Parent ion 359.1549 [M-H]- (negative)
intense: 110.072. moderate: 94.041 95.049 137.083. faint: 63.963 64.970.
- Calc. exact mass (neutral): 360.1620
- Formula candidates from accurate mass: C18H24N4O2S (+0.5 ppm), C13H25ClN8S (+2.9 ppm), C15H31ClFO4P (-3.0 ppm), C20H22F2N2O2 (-7.7 ppm); 72 CHNOPSFCl formulas within 10 ppm
- Deduce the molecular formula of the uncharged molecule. C18H24N4O2S
- Predicted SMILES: CC(C)c1nc2n(n1)CCCC2NS(=O)(=O)C1Cc2ccccc2C1
- Instrument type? Bruker timsTOF Pro 2
- Which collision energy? 60 eV
- CCS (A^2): 188.6
